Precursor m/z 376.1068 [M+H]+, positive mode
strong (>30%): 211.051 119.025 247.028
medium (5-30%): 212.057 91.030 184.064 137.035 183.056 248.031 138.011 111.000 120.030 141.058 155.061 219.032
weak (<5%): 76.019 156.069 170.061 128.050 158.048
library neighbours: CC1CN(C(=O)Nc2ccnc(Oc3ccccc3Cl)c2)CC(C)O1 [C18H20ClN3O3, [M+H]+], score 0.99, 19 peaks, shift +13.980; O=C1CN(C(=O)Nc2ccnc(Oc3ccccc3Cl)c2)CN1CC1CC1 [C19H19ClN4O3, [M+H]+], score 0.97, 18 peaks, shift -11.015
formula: C18H18ClN3O4
smiles: O=C(O)C1CCN(C(=O)Nc2ccnc(Oc3ccccc3Cl)c2)CC1
name: 1-{[2-(2-chlorophenoxy)pyridin-4-yl]carbamoyl}piperidine-4-carboxylic acid
instrument: Bruker timsTOF Pro 2
collision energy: 60 eV
ccs: 190.6
